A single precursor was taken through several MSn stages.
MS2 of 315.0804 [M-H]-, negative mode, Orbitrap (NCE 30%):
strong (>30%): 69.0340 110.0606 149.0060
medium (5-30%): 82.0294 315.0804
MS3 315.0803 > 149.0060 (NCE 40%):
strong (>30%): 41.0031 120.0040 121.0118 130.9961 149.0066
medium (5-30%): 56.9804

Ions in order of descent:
C16H15N2O3S- -(C8H10N2O2)-> C8H5OS-
Q: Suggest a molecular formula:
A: C16H16N2O3S
Q: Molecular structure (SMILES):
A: Cc1noc(C)c1CC(=O)NCc1cc(-c2ccco2)cs1
